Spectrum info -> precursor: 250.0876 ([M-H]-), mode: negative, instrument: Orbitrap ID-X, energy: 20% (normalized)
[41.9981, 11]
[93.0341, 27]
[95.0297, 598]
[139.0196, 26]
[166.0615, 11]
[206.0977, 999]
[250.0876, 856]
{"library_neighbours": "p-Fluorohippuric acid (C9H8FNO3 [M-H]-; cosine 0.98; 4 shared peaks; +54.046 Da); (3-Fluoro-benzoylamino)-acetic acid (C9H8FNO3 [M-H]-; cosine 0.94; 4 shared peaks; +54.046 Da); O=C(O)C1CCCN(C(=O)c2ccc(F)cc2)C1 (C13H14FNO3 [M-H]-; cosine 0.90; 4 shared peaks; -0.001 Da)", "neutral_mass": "251.0958", "formula": "C13H14FNO3", "fragments": "206.0977 C12H13FNO-; 95.0297 C6H4F-", "neutral_losses": "CO2 (carbon dioxide) to 206.0977", "rdbe": "7", "groups": "carboxylic acid, amide, benzene ring, piperidine, aryl fluoride", "smiles": "O=C(O)C1CCCN(C(=O)c2ccccc2F)C1"}
